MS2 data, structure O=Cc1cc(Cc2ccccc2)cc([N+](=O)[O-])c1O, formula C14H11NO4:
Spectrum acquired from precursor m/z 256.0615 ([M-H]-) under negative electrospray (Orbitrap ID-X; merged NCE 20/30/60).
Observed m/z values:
**>30%** 256.0604 [C14H10NO4-] / 228.0658 [C13H10NO3-]
**5-30%** 198.0677 [C13H10O2-] / 121.0291 [C7H5O2-] / 45.9930 [NO2-]
**<5%** 197.0600 [C13H9O2-] / 169.0654
